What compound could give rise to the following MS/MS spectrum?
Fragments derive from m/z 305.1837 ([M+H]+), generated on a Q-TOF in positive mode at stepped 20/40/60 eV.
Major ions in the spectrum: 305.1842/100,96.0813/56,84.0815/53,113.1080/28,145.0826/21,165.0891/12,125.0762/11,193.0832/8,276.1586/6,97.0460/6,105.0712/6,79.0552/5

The [M+H]+ assignment implies a neutral mass of 305.1837 - 1.0073 = 304.1764 Da.
Taking C15H23F3N2O from the 15 candidates at 10 ppm (+0.6 ppm error, RDBE 4).
Subformula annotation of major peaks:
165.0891 C8H12F3+, loss of C7H12N2O
145.0826 C8H11F2+, loss of C7H13FN2O
113.1080 C6H13N2+, loss of C9H11F3O
96.0813 C6H10N+, loss of C9H14F3NO
84.0815 C5H10N+, loss of C10H14F3NO
These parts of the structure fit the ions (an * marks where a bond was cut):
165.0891 *CC1CCC(C(F)(F)F)CC1
113.1080 *NC1CC2(C1)CC2N
96.0813 *C1CC2(C1)CC2N
84.0815 *CC1(C*)CC1N
Our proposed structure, NC1CC12CC(NC(=O)CC1CCC(C(F)(F)F)CC1)C2, matches the formula C15H23F3N2O.
